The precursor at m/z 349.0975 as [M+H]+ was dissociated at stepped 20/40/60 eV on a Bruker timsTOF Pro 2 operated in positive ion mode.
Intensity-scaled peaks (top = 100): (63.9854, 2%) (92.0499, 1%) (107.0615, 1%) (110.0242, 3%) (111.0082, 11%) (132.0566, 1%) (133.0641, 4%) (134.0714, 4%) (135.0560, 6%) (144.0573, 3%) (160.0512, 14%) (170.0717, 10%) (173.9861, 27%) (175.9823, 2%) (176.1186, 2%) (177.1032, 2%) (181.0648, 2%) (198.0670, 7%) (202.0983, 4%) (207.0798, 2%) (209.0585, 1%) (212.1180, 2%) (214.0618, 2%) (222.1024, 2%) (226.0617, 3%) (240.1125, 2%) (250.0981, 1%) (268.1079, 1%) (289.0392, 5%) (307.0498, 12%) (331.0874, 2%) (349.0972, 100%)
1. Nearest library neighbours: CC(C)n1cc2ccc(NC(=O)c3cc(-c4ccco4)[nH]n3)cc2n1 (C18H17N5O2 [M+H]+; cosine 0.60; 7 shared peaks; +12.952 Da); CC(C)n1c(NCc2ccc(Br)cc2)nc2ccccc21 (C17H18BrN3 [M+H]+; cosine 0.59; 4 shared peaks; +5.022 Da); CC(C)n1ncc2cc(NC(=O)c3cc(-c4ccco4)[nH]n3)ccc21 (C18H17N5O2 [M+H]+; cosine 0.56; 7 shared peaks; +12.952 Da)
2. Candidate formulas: C10H11F3N8O3 (-1.1 ppm), C15H13F5N2O2 (+1.5 ppm), C15H16N4O4S (+2.9 ppm); 109 CHNOPSFCl formulas within 10 ppm
3. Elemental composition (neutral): C15H16N4O4S
4. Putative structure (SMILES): CCCn1c(NC(=O)c2ccc(S(N)(=O)=O)o2)nc2ccccc21
